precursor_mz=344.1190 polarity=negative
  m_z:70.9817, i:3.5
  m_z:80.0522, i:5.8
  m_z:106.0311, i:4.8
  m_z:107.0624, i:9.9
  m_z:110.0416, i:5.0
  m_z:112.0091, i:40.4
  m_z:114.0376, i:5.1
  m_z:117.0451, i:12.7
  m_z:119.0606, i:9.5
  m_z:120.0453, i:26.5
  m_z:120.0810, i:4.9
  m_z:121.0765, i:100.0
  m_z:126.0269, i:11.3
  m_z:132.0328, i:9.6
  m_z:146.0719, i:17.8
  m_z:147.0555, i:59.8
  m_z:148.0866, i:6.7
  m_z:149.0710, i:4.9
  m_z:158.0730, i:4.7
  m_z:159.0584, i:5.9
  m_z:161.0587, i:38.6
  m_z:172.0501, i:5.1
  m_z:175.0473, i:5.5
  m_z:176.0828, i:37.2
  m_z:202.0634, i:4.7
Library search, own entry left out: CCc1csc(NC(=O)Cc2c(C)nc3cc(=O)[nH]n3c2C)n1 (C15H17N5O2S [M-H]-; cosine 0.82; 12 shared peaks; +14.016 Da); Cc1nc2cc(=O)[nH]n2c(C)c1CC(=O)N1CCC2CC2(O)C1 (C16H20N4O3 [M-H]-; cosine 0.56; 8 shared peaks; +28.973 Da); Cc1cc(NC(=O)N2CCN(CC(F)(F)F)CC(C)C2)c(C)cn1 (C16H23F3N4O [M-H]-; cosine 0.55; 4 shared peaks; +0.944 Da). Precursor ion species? [M-H]-. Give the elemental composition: C16H19N5O2S. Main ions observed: 176.0828 C9H10N3O-; 172.0501 C9H6N3O-; 158.0730 C9H8N3-; 148.0866 C8H10N3-; 147.0555 C8H7N2O-; 146.0719 C8H8N3-; 114.0376 C5H8NS-; 112.0091 C4H4N2S-. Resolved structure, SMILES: CCc1nc(NC(=O)Cc2c(C)nc3cc(=O)[nH]n3c2C)sc1C. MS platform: Bruker timsTOF Pro 2. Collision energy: 60 eV. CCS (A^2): 189.0.
